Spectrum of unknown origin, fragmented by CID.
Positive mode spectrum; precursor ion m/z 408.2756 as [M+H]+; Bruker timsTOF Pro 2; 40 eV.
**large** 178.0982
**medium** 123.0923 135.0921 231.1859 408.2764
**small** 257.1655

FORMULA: C24H33N5O
SMILES: O=C(NCc1cnc2n1CCCC2)N1CCC2(CCN(Cc3ccccc3)CC2)C1
NAME: 8-benzyl-N-({5H,6H,7H,8H-imidazo[1,2-a]pyridin-3-yl}methyl)-2,8-diazaspiro[4.5]decane-2-carboxamide
